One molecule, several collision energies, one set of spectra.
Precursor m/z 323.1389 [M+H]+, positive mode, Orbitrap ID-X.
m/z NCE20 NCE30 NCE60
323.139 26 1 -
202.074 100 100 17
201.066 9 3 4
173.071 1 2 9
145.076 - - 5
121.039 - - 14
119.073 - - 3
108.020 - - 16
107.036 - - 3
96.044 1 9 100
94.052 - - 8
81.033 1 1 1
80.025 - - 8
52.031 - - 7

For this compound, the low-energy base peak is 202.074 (C11H10N2O2+) and the high-energy base peak is 96.044 (C5H6NO+).
FRAGMENTS	202.074 C11H10N2O2+, 121.039 C6H5N2O+, 108.020 C6H4O2+, 96.044 C5H6NO+
FORMULA	C19H18N2O3
SMILES	c1cc(C(=O)Nc2ccncc2)oc1COc1cc(C)ccc1C
